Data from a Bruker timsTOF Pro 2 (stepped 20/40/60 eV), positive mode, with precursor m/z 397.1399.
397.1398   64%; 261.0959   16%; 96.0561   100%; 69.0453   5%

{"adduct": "[M+H]+", "formula": "C17H16F4N6O", "groups": "tertiary amine, benzene ring, pyrrolidine, trifluoromethyl, aryl fluoride", "smiles": "Cn1ncc(CN2CCC(c3nc(-c4cccc(F)c4)no3)(C(F)(F)F)C2)n1"}
